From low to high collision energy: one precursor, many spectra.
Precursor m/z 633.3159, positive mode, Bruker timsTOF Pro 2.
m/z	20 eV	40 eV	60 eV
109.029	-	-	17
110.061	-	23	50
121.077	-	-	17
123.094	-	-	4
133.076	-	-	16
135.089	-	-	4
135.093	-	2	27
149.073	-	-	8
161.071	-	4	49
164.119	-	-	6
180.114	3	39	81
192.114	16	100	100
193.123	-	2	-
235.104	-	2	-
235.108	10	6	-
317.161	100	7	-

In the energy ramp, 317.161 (C16H21N4O3+) starts as the base peak and 192.114 (C10H14N3O+) ends as it.
Adduct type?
[2M+H]+
Formula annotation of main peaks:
317.161 C16H21N4O3+; 192.114 C10H14N3O+; 180.114 C9H14N3O+; 161.071 C9H9N2O+; 135.093 C8H11N2+; 133.076 C8H9N2+; 121.077 C7H9N2+; 110.061 C6H8NO+
Determine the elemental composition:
C16H20N4O3
Give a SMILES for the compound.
o1ccc(C)c1C(=O)NCC1CC(=O)N(C)C1c1cnn(C)c1
Can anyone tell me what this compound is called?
3-methyl-N-{[(2R,3S)-1-methyl-2-(1-methyl-1H-pyrazol-4-yl)-5-oxopyrrolidin-3-yl]methyl}furan-2-carboxamide
